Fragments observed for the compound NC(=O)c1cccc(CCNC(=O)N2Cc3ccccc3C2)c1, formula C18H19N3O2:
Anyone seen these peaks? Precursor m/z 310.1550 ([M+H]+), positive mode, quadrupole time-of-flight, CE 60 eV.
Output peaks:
77.039 = 16 <C6H5+>
91.055 = 43 <C7H7+>
93.070 = 21 <C7H9+>
103.054 = 14 <C8H7+>
117.058 = 33 <C8H7N+>
118.066 = 100 <C8H8N+>
120.081 = 16 <C8H10N+>
146.061 = 6 <C9H8NO+>
